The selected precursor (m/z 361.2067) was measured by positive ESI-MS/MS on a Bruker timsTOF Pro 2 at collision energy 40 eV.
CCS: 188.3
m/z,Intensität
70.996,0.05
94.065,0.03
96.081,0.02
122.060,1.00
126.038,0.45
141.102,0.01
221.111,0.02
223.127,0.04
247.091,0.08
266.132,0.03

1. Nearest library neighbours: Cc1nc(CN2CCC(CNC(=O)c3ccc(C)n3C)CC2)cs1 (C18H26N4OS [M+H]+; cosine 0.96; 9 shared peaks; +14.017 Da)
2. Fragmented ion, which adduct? [M+H]+
3. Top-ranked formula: C19H28N4OS
4. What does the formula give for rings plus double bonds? 8
5. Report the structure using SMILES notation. CCc1nc(CN2CCC(CNC(=O)c3c(C)ccn3C)CC2)cs1
